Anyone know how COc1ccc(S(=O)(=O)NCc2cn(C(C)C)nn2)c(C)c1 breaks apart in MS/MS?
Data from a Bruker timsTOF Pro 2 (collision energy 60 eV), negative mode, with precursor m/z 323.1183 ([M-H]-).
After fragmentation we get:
121.054 ... 100; 145.054 ... 100; 106.042 ... 87; 122.037 ... 21; 121.065 ... 20;
174.092 ... 16; 185.017 ... 14; 200.038 ... 8; 63.962 ... 8; 133.067 ... 7;
109.077 ... 7; 251.048 ... 6; 185.029 ... 5; 235.017 ... 5; 147.080 ... 5;
144.046 ... 5
